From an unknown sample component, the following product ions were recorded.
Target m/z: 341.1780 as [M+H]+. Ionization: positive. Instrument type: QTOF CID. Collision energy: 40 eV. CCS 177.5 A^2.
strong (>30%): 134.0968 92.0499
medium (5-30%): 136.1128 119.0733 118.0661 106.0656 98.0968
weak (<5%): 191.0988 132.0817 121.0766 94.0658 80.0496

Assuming [M+H]+, what neutral mass results? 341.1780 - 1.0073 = 340.1707 Da.
Accurate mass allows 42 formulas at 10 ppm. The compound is C19H21FN4O (+2.3 ppm, 11 rings plus double bonds).
Annotated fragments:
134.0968 C9H12N+, loss of C10H10FN3O
106.0656 C7H8N+, loss of C12H14FN3O
98.0968 C6H12N+, loss of C13H10FN3O
92.0499 C6H6N+, loss of C13H16FN3O
The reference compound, CC(C)C(c1cccnc1)N(C)Cc1nc(-c2ccc(F)cc2)no1, has the formula C19H21FN4O.
